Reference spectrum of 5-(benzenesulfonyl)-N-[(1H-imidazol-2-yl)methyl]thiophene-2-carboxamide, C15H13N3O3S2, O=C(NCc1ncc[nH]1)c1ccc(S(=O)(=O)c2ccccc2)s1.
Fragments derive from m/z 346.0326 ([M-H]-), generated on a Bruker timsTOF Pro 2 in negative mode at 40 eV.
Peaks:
#ProductMz  RelativeIntensity
222.9899  90
204.0253  3
204.0197  2
141.0014  100
96.9740  9
80.9800  16
77.0391  4
Ion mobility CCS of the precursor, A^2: 181.2
